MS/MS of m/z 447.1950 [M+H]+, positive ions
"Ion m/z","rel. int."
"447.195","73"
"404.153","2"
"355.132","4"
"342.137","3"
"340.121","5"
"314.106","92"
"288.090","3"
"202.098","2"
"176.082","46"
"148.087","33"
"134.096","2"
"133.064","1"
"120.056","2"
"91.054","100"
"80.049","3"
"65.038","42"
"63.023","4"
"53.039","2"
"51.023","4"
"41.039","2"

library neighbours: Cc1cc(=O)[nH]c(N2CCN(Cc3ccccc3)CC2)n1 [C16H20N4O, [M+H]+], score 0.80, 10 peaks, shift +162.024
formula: C26H27ClN4O
diagnostic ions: 91.054 = benzyl/tropylium
smiles: Cc1nc(N2CCN(Cc3ccccc3)CC2)nc2c1C(=O)CC(c1ccc(Cl)cc1)C2
instrument: Orbitrap ID-X, MSn scans merged into one pseudo-MS2
collision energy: merged NCE 20/40/45/60
